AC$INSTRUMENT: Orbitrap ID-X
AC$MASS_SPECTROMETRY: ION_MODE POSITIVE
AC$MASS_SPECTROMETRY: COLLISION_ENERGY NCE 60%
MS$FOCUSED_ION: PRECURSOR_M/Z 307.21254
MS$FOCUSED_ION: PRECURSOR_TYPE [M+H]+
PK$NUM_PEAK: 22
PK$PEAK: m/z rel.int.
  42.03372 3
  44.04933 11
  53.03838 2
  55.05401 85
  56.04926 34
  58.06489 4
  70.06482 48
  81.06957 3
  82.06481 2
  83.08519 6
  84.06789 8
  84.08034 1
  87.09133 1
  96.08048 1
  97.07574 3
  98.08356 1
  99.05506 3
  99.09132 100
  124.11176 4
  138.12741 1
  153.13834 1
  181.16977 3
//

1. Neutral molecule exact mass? 306.2056
2. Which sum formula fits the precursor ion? C16H27N4O2+
3. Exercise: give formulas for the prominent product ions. 99.09132 C5H11N2+, 70.06482 C4H8N+, 55.05401 C4H7+
4. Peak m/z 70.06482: C4H8N+
5. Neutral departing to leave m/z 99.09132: C11H16N2O2
6. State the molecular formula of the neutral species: C16H26N4O2
7. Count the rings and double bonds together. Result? 6
8. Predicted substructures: amide, tertiary amine, piperazine
9. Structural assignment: Cc1cc(NC(=O)CN2CCN(CC3(C)CCC3)CC2)no1
10. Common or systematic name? N-(5-methyl-1,2-oxazol-3-yl)-2-{4-[(1-methylcyclobutyl)methyl]piperazin-1-yl}acetamide
